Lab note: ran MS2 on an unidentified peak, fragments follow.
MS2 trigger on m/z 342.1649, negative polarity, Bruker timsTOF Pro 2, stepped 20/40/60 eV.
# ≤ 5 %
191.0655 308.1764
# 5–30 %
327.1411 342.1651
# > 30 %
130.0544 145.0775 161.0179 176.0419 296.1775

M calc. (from [M-H]-): 342.1649 + 1.0073 = 343.1722 Da
Of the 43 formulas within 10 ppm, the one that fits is C19H25N3OS (+1.0 ppm, RDBE 9).
Assign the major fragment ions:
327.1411 C18H21N3OS-, loss of a methyl radical (CH3)
296.1775 C18H22N3O-, loss of CH2S
191.0655 C10H11N2S-, loss of C9H13NO
176.0419 C9H8N2S-, loss of C10H16NO
161.0179 C8H5N2S-, loss of C11H19NO
145.0775 C9H9N2-, loss of C10H15NOS
130.0544 C8H6N2-, loss of C11H18NOS
Annotation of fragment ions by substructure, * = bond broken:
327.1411 *SCc1nc2ccccc2n1CC(=O)NCCC1=CCCCC1
296.1775 *Cc1nc2ccccc2n1CC(=O)NCCC1=CCCCC1
191.0655 *Cn1c(CSC)nc2ccccc21
176.0419 *n1c(CSC)nc2ccccc21
The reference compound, CSCc1nc2ccccc2n1CC(=O)NCCC1=CCCCC1, has the formula C19H25N3OS.
